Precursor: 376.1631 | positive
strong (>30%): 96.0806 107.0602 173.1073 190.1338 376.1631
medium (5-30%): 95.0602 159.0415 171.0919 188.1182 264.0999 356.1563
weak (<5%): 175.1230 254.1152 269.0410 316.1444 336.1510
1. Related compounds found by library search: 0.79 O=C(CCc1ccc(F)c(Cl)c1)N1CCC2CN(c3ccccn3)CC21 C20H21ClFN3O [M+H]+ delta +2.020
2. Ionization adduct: [M+H]+
3. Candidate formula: C20H20F3N3O
4. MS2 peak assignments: 190.1338 C11H16N3+; 173.1073 C11H13N2+; 159.0415 C8H6F3+; 107.0602 C6H7N2+; 96.0806 C6H10N+
5. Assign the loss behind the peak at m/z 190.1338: C9H5F3O
6. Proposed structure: O=C(Cc1cccc(C(F)(F)F)c1)N1CCC2CN(c3ccccn3)CC21
7. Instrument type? Orbitrap ID-X
8. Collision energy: NCE 45
